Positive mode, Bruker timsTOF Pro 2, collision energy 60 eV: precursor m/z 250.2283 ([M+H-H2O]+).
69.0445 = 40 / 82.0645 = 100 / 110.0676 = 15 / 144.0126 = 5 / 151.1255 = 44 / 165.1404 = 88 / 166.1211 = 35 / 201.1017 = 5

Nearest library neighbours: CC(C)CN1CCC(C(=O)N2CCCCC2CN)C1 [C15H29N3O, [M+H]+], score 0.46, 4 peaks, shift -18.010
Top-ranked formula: C15H29N3O
Precursor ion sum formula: C15H28N3+
In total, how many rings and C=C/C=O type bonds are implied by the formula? 3
Inferred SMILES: N1(CC(C)C)CCC(C(=O)NCC2CCCCN2)C1
